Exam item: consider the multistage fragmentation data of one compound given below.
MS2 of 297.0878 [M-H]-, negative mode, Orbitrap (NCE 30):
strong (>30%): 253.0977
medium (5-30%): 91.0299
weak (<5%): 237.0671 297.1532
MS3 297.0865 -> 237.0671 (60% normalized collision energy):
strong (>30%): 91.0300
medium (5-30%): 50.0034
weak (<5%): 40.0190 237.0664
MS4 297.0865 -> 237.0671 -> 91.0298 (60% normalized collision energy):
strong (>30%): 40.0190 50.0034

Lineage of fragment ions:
C16H13N2O4- -(C2H4O2)-> C14H9N2O2-
FORMULA: C16H14N2O4
SMILES: CC(C)c1ccc2oc3nc(N)c(C(=O)O)cc3c(=O)c2c1
NAME: amlexanox
